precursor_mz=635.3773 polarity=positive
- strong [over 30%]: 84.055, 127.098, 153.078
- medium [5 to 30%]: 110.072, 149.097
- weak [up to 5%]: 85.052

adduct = [2M+H]+
formula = C16H23N5O2
smiles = O=C(NCc1cccc(OCCC)c1)NC(C)c1nncn1C
instrument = Bruker timsTOF Pro 2
collision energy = 60 eV
ccs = 243.7
